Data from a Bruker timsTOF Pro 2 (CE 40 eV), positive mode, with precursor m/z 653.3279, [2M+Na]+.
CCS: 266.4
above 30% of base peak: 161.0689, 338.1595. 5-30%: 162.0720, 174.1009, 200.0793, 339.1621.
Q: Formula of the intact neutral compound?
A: C16H21N5O2
Q: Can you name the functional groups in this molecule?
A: methoxy; urea; pyridine; pyrazole
Q: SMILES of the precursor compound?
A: COc1ccc(C)nc1NC(=O)NCc1cc(C2CC2)n(C)n1
